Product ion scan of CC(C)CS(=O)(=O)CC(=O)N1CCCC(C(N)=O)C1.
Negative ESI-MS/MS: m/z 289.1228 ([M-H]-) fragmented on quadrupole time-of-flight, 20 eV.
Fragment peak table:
78.9869 72 CH3O2S-
127.0876 273 C6H11N2O-
135.0486 432 C5H11O2S-
153.0668 222 C7H9N2O2-
161.0278 999 C6H9O3S-
289.1232 965 C12H21N2O4S-
Ion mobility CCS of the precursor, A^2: 168.6
